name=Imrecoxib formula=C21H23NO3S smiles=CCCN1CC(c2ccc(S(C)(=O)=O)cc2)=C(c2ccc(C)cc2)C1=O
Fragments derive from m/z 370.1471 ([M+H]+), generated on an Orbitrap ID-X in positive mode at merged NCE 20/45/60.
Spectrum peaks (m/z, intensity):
• 91.0541 / 4 = C7H7+
• 93.0698 / 3 = C7H9+
• 107.0490 / 5 = C7H7O+
• 119.0491 / 8
• 129.0573 / 16
• 145.0523 / 6
• 146.0600 / 6
• 157.0521 / 30
• 173.0473 / 9
• 174.0551 / 12
• 188.1070 / 4 = C12H14NO+
• 191.0857 / 7 = C15H11+
• 199.0992 / 3 = C13H13NO+
• 205.1013 / 5 = C16H13+
• 206.1090 / 15 = C16H14+
• 236.0374 / 55 = C11H10NO3S+
• 250.0532 / 4 = C12H12NO3S+
• 278.0844 / 26 = C14H16NO3S+
• 291.1618 / 3 = C20H21NO+
• 370.1468 / 100 = C21H24NO3S+
